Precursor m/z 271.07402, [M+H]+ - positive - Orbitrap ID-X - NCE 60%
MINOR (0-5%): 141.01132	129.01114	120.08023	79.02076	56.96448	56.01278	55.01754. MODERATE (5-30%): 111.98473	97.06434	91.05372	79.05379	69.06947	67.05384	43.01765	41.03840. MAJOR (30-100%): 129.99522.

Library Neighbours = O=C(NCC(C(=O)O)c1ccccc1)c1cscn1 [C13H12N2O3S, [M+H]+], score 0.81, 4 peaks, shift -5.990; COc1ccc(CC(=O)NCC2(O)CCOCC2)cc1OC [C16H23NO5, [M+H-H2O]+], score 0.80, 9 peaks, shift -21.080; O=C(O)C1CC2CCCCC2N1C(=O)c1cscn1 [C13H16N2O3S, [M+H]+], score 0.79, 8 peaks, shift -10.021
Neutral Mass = 270.0674
Formula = C11H14N2O4S
Fragments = 111.98473 C4H2NOS+, 97.06434 C6H9O+, 91.05372 C7H7+, 79.05379 C6H7+, 69.06947 C5H9+
Rdbe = 6
Smiles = O=C(NCC1(C(=O)O)CCOCC1)c1cscn1
